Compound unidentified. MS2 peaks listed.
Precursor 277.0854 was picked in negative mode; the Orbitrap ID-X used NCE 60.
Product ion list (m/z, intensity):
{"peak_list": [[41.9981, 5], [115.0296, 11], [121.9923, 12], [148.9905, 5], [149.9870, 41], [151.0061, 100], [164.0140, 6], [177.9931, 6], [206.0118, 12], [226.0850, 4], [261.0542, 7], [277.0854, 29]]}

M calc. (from [M-H]-): 277.0854 + 1.0073 = 278.0927 Da
17 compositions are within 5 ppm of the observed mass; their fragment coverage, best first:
C13H15ClN4O -2.7 ppm, 100%
C12H15N4O2P -2.1 ppm, 97%
C10H18N2O5S -3.5 ppm, 67%
Top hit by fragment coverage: C13H15ClN4O [-2.7 ppm, RDBE 8]
Fragments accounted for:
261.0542 C12H10ClN4O-, loss of CH4
206.0118 C9H5ClN3O-, loss of C4H9N
177.9931 C8H3ClN2O-, loss of C5H11N2
151.0061 C7H4ClN2-, loss of C6H10N2O
148.9905 C7H2ClN2-, loss of C6H12N2O
115.0296 C7H3N2-, loss of C6H11ClN2O
41.9981 CNO-, loss of C12H14ClN3; cyanate
The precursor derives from 5-chloro-3-(4-methylpiperazine-1-carbonyl)-1H-indazole (C13H15ClN4O), SMILES CN1CCN(C(=O)c2n[nH]c3ccc(Cl)cc23)CC1.
